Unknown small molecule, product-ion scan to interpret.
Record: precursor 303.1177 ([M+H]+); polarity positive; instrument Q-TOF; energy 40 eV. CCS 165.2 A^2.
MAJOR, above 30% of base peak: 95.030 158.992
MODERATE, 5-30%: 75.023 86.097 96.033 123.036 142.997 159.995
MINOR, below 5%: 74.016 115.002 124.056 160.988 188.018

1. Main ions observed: 158.992 C6H4FO2S+, 95.030 C6H4F+, 86.097 C5H12N+
2. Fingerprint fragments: 86.097 = leucine/isoleucine immonium
3. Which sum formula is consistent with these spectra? C13H19FN2O3S
4. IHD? 5
5. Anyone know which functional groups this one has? amide, sulfonamide, benzene ring, aryl fluoride
6. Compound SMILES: CNC(=O)C(CC(C)C)NS(=O)(=O)c1ccc(F)cc1
